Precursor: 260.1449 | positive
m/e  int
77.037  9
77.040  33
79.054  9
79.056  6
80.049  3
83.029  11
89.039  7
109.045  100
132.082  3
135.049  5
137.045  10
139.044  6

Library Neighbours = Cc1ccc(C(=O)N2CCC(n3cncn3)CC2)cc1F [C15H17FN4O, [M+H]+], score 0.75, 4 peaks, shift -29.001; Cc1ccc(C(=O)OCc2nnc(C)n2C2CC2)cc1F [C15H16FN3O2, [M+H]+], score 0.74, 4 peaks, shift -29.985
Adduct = [M+H-H2O]+
Candidate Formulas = C9H20FN7S (-1.1 ppm), C16H20FNO2 (+1.4 ppm), C13H21F2NO3 (-2.7 ppm), C8H19N7O4 (-6.0 ppm), C11H20F5NO (+6.1 ppm); 11 CHNOPSFCl formulas within 10 ppm
Formula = C16H20FNO2
Fragments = 139.044 C7H6FNO+, 109.045 C7H6F+, 89.039 C7H5+, 79.054 C6H7+, 77.037 C6H5+
Smiles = Fc1ccc(C(=O)NC2C3CCC(C3)C2CO)c(C)c1
Name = 4-fluoro-N-[3-(hydroxymethyl)bicyclo[2.2.1]heptan-2-yl]-2-methylbenzamide
Instrument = Bruker timsTOF Pro 2
Collision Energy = 60 eV
Ccs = 156.7
